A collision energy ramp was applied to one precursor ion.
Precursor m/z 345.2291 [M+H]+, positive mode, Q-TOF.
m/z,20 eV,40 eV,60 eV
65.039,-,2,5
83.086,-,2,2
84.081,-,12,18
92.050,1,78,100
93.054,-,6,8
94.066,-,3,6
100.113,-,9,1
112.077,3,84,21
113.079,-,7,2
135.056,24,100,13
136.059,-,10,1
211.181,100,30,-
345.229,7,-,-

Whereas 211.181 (C12H23N2O+) is the most intense fragment under gentle conditions, 92.050 (C6H6N+) prevails under harsh ones.
MS2 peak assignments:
211.181 C12H23N2O+, 135.056 C7H7N2O+, 112.077 C6H10NO+, 92.050 C6H6N+, 84.081 C5H10N+
Molecular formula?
C19H28N4O2
Q: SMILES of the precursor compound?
O=C(NC1CCCCC1)C1CCN(C(=O)NCc2ccccn2)CC1
Structure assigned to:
N4-cyclohexyl-N1-[(pyridin-2-yl)methyl]piperidine-1,4-dicarboxamide
